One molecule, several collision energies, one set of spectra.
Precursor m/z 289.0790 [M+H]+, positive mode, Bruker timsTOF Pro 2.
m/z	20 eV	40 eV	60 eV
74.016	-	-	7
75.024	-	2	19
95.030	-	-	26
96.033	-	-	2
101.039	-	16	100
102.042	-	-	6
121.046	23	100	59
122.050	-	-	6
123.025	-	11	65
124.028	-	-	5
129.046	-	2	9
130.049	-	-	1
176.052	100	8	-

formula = C15H10F2N2O2
smiles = O=c1ccc(F)cn1Cc1ncc(-c2ccccc2F)o1
